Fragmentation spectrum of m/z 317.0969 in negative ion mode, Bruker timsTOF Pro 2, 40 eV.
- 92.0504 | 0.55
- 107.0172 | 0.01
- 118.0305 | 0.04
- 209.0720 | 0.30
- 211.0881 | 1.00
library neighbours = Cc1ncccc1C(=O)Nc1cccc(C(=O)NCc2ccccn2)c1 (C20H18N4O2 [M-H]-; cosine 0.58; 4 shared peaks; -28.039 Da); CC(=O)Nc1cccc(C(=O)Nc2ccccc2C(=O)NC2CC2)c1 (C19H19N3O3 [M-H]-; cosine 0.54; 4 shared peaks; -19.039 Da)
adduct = [M-H]-
neutral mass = 318.1038
formula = C16H18N2O3S
precursor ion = C16H17N2O3S-
fragments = 211.0881 C13H11N2O-, 209.0720 C13H9N2O-, 92.0504 C6H6N-
smiles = Cc1ccc(C(=O)Nc2ccccc2S(=O)(=O)C(C)C)cn1
